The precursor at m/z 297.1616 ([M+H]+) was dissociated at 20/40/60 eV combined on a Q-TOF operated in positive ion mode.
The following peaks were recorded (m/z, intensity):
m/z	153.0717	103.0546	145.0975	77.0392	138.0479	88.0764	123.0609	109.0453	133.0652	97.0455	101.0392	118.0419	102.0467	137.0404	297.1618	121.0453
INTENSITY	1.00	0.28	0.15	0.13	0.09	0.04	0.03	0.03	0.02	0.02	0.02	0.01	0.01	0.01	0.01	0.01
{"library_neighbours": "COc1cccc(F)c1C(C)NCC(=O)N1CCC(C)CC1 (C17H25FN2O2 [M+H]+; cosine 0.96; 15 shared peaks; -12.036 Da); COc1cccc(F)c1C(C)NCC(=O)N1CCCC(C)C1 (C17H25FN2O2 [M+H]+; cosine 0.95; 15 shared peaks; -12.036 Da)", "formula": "C15H21FN2O3", "precursor_ion": "C15H22FN2O3+", "name": "2-{[1-(2-fluoro-6-methoxyphenyl)ethyl]amino}-1-(morpholin-4-yl)ethan-1-one", "smiles": "COc1cccc(F)c1C(C)NCC(=O)N1CCOCC1"}
